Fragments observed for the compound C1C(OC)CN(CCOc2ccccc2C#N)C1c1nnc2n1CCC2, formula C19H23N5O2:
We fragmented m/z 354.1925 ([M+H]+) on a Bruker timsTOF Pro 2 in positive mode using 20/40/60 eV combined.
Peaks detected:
strong (>30%): 213.103 245.129
medium (5-30%): 94.066 354.193
weak (<5%): 78.035 80.050 96.081 110.072 146.061
CCS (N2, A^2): 180.2
